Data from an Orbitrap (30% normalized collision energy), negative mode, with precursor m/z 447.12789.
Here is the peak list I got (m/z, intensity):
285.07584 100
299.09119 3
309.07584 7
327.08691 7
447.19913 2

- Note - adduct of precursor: [M-H]-
- Monoisotopic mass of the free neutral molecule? 448.1369
- Precursor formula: C22H23O10-
- Propose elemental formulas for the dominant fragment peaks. 327.08691 C18H15O6-, 309.07584 C18H13O5-, 285.07584 C16H13O5-
- m/z 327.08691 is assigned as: C18H15O6-
- Which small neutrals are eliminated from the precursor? C6H10O5 (an anhydrohexose) to 285.07584
- What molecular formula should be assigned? C22H24O10
- Rings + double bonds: 11
- To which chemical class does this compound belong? Flavonoids / Flavonoid glycosides
- Biosynthesis-based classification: Shikimates and Phenylpropanoids; Flavonoids; Flavanones
- Which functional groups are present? ketone, phenol, alcohol, methoxy, glycoside, benzene ring
- Canonical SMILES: COc1ccc(C2CC(=O)c3c(O)cc(OC4OC(CO)C(O)C(O)C4O)cc3O2)cc1
- Exam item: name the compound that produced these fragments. Isosakuranin
- Found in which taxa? Prunus verecunda, Prunus leveilleana, Prunus serrulata and others
